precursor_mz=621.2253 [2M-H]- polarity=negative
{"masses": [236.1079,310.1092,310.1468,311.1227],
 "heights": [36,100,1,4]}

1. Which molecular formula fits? C18H17NO4
2. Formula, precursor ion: C36H33N2O8-
3. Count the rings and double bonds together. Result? 11
4. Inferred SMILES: O=C(O)C1CCOC1c1cncc(-c2cccc3c2OCC3)c1
5. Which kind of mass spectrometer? Bruker timsTOF Pro 2
6. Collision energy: 20/40/60 eV combined
7. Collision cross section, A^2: 233.2
